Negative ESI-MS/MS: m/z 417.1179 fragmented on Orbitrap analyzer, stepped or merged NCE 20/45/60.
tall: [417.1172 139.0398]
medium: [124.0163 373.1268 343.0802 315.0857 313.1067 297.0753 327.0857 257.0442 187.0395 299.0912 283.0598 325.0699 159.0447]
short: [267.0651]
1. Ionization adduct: [M-H]-
2. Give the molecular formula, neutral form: C21H22O9
3. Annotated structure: COc1cc(C2c3cc4c(c(O)c3CC(CO)C2C(=O)O)OCO4)cc(OC)c1O
